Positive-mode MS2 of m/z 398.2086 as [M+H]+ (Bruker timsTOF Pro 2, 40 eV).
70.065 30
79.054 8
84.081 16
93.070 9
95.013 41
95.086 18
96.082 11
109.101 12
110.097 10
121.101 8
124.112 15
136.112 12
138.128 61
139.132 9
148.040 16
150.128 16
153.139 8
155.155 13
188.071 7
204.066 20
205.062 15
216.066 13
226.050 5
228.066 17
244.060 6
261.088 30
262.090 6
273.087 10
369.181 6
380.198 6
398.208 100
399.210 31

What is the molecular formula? C22H27N3O4
Peak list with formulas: 261.088 C13H13N2O4+, 228.066 C13H10NO3+, 204.066 C11H10NO3+, 150.128 C10H16N+, 138.128 C9H16N+, 95.086 C7H11+, 95.013 C5H3O2+, 70.065 C4H8N+
IHD? 11
Structural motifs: amide, secondary amine, benzene ring, piperidine, furan
2D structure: C12CCCNCC1CCCN2C(=O)COc1cccc(NC(=O)c2ccco2)c1
